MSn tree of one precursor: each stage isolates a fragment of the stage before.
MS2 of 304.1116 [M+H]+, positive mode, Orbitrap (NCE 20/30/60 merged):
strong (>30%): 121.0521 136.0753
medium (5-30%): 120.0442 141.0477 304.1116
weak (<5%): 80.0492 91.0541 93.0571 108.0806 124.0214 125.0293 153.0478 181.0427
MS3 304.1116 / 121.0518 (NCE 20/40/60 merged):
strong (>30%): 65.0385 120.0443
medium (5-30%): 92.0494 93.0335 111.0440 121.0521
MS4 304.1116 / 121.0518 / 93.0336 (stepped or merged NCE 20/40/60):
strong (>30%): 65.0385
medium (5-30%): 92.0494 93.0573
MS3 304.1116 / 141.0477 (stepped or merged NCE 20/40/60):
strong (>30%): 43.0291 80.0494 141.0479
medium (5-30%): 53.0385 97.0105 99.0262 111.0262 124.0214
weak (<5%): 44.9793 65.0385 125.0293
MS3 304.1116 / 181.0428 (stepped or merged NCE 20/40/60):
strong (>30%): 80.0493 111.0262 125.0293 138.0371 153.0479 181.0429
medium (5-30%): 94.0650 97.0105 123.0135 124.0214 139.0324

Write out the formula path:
C15H18N3O2S+, minus C8H11N2OS gives C7H7NO+, minus CH2N gives C6H5O+
C15H18N3O2S+, minus C9H9NO2 gives C6H9N2S+
C15H18N3O2S+, minus C7H9NO gives C8H9N2OS+
{"formula": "C15H17N3O2S", "smiles": "COc1ccccc1NCC(=O)NN=Cc1sccc1C"}
